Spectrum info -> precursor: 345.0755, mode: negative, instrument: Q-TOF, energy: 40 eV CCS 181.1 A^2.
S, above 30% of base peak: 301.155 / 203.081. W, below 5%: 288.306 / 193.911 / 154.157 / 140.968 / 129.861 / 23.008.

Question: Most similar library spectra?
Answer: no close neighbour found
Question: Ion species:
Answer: [M-H]-
Question: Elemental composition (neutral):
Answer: C16H15ClN4O3
Question: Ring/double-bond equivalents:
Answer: 11
Question: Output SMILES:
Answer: C1(NC(=O)c2cc(C#N)ccc2Cl)COCC1Oc1cnn(C)c1
Question: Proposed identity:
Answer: 2-chloro-5-cyano-N-[(3S,4S)-4-[(1-methyl-1H-pyrazol-4-yl)oxy]oxolan-3-yl]benzamide
